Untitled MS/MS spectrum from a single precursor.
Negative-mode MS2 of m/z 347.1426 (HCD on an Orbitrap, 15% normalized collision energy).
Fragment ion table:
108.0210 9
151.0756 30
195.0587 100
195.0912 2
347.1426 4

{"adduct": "[M-H]-", "neutral_mass": "348.1508", "precursor_ion": "C18H23N2O3S-", "fragments": "195.0587 C9H11N2OS-; 151.0756 C9H11O2-; 108.0210 C6H4O2-", "formula": "C18H24N2O3S", "rdbe": "8", "groups": "thioether; benzene ring; pyrimidine", "smiles": "CCc1c(C)[nH]c(SCCOc2ccc(OC(C)C)cc2)nc1=O"}
